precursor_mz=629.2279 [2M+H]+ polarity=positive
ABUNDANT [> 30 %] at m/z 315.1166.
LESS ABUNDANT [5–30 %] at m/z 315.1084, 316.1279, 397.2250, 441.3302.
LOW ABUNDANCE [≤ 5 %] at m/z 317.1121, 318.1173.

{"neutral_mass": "314.1089", "formula": "C17H18N2O2S", "precursor_ion": "C34H37N4O4S2+", "rdbe": "10", "instrument": "Bruker timsTOF Pro 2", "collision_energy": "20 eV"}
